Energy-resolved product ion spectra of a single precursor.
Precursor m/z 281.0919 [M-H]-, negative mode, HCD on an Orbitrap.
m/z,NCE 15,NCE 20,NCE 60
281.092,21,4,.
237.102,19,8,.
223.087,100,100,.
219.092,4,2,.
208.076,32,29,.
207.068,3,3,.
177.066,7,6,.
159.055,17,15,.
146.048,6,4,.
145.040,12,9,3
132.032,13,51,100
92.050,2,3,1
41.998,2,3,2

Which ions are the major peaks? 237.102 C15H13N2O-, 223.087 C14H11N2O-, 208.076 C14H10NO-, 159.055 C9H7N2O-, 145.040 C8H5N2O-
Molecular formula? C16H14N2O3
Molecule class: Organoheterocyclic compounds > Benzopyrazoles > Indazoles
Compound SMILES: O=C(O)COc1nn(Cc2ccccc2)c2ccccc12
Identity: bendazac
